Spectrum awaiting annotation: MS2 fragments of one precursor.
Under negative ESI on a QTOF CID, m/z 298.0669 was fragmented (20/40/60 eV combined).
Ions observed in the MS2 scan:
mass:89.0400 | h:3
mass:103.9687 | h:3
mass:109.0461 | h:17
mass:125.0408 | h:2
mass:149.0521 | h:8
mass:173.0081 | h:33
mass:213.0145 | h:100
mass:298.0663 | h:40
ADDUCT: [M-H]-
FORMULA: C12H14FN3O3S
SMILES: CC(C)c1nnc(NS(=O)(=O)c2ccc(C)c(F)c2)o1
